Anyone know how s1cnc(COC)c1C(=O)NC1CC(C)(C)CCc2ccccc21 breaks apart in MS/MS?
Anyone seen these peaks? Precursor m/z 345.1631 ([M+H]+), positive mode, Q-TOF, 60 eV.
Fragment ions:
69.045(0.032)|86.006(0.071) C3H4NS+|91.055(0.486) C7H7+|113.017(0.123) C4H5N2S+|114.001(0.057) C4H4NOS+|115.055(0.371) C9H7+|117.070(1.000) C9H9+|126.001(0.053) C5H4NOS+|129.070(0.093) C10H9+|131.086(0.536) C10H11+|141.012(0.165) C5H5N2OS+
